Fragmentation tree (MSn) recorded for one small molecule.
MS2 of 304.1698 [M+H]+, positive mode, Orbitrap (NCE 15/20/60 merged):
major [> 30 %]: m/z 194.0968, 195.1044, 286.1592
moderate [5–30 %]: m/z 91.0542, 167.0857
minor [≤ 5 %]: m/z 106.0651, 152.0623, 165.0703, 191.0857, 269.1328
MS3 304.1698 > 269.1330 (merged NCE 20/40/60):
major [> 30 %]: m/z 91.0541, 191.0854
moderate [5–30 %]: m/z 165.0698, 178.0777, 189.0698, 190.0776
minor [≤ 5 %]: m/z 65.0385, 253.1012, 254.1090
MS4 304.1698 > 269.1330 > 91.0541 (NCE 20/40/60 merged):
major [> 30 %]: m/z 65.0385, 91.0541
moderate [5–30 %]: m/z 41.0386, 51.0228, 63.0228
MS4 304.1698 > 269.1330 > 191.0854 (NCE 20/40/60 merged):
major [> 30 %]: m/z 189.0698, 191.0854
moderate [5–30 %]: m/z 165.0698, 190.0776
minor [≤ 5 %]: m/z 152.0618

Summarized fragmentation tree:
C21H22NO+ -(H5NO)-> C21H17+ -(C14H10)-> C7H7+
C21H22NO+ -(H5NO)-> C21H17+ -(C6H6)-> C15H11+
FORMULA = C21H21NO
SMILES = NC(Cc1ccccc1)C(O)(c1ccccc1)c1ccccc1
